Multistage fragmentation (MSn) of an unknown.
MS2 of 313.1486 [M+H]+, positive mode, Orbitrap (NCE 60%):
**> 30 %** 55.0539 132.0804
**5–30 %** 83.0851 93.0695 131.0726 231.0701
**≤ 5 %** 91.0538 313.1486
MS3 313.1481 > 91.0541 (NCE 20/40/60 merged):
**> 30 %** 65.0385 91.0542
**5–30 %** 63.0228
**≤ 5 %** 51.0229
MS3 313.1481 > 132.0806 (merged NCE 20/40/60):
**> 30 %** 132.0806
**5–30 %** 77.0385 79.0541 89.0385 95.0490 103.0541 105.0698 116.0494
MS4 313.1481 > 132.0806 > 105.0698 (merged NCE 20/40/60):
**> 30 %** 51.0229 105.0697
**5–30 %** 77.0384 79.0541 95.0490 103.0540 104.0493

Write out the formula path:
C17H21N4S+ -(C10H14N4S)-> C7H7+
{"formula": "C17H20N4S", "smiles": "Cc1cc(C)cc(-c2nnc3sc(C4CCCCC4)nn23)c1"}
